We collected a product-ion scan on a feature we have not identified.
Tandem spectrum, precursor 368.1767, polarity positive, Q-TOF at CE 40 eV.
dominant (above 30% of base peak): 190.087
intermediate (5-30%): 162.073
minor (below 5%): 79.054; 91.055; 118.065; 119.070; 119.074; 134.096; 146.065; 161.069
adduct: [M+H]+
neutral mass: 367.1696
formula: C21H22FN3O2
rdbe: 12
smiles: O=C(NCCc1c[nH]c2cc(F)ccc12)c1ccc(N2CCOCC2)cc1
name: N-[2-(6-fluoro-1H-indol-3-yl)ethyl]-4-(morpholin-4-yl)benzamide
